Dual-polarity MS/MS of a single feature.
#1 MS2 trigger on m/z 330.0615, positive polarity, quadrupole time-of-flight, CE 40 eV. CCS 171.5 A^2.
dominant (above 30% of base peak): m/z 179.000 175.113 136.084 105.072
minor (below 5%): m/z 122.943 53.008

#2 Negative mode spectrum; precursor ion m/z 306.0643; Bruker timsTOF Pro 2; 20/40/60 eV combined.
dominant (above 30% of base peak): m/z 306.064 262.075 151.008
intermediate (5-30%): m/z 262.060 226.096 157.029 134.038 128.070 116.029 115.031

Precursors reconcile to 307.0723 from 330.0615 as [M+Na]+, 307.0716 from 306.0643 as [M-H]-.
Q: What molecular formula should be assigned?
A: C14H14ClN3O3
Q: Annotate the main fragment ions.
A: from the [M-H]- precursor, 262.075 C13H13ClN3O-, 226.096 C13H12N3O-, 128.070 C6H10NO2-
Q: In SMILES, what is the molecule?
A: O=C(O)C1CCCN(C(=O)c2cnn3cccc(Cl)c23)C1
Q: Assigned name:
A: 1-{4-chloropyrazolo[1,5-a]pyridine-3-carbonyl}piperidine-3-carboxylic acid
